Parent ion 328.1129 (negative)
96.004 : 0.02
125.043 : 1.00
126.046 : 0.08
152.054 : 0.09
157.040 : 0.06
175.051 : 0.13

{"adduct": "[M-H]-", "candidate_formulas": "C12H22F2NO5P (-0.6 ppm), C17H19N3O2S (+1.2 ppm), C9H18ClF2N7O2 (+7.0 ppm); 54 CHNOPSFCl formulas within 10 ppm", "formula": "C17H19N3O2S", "fragments": "175.051 C9H7N2O2-; 157.040 C9H5N2O-; 152.054 C8H10NS-", "smiles": "NC(=O)c1cccc(CNC(=O)c2scnc2C2CCCC2)c1", "instrument": "Bruker timsTOF Pro 2", "collision_energy": "40 eV", "ccs": "181.8"}
